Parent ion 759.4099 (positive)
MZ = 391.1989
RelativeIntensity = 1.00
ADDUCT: [2M+Na]+
FORMULA: C22H28N2O3
INSTRUMENT: Bruker timsTOF Pro 2
COLLISION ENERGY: 20 eV
CCS: 275.4
